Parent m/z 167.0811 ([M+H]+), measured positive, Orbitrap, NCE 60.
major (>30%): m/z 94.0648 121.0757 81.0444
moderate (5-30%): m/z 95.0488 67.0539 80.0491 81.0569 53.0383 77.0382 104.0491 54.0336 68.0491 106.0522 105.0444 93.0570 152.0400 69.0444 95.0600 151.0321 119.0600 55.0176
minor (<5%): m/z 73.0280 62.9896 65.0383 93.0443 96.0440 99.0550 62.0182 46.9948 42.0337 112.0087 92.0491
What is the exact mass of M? 166.0742
Precursor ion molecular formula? C8H11N2O2+
Main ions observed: 121.0757 C7H9N2+; 94.0648 C6H8N+; 81.0444 C4H5N2+; 80.0491 C5H6N+; 67.0539 C5H7+
Which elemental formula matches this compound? C8H10N2O2
Sum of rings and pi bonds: 5
Substructure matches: carboxylic acid, pyrazole
Any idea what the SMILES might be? O=C(O)C1CCc2cn[nH]c2C1
